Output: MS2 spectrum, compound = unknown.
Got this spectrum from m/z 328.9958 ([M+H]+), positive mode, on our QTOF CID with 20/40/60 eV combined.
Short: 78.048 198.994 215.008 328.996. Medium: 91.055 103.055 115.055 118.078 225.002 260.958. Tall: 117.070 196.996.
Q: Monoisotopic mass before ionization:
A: 327.9881
Q: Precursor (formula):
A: C12H14BrN2O2S+
Q: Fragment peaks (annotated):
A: 260.958 C9H10BrO2S+; 196.996 C9H10Br+; 118.078 C9H10+; 117.070 C9H9+; 115.055 C9H7+
Q: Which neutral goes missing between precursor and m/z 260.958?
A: C3H4N2
Q: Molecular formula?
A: C12H13BrN2O2S
Q: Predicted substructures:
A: benzene ring; pyrazole; aryl bromide
Q: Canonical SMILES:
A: Cc1cc(C)c(S(=O)(=O)n2cccn2)c(C)c1Br
